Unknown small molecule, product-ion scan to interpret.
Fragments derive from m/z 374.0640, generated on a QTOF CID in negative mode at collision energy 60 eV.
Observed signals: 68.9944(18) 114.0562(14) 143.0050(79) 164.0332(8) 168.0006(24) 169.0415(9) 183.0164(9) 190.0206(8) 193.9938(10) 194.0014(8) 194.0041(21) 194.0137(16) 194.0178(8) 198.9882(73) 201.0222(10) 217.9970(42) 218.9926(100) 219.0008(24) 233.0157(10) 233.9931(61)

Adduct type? [M-H]-. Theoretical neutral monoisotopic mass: 375.0710. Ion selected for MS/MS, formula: C14H12ClF3N5O2-. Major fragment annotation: 114.0562 C5H8NO2-, 68.9944 CF3-. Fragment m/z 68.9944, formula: CF3-. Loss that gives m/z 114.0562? C9H4ClF3N4. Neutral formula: C14H13ClF3N5O2. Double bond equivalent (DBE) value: 9. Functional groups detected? carboxylic acid, tertiary amine, benzene ring, pyrrolidine, trifluoromethyl, aryl chloride. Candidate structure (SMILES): O=C(O)C1CCCN1Cc1nnnn1-c1ccc(Cl)cc1C(F)(F)F.
